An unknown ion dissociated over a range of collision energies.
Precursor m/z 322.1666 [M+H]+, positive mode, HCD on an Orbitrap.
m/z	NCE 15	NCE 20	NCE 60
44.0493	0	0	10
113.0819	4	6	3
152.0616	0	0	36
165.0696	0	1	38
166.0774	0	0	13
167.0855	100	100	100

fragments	167.0855 C13H11+, 166.0774 C13H10+, 165.0696 C13H9+, 44.0493 C2H6N+
formula	C18H19N5O
smiles	O=C(NCCn1nccn1)NC(c1ccccc1)c1ccccc1
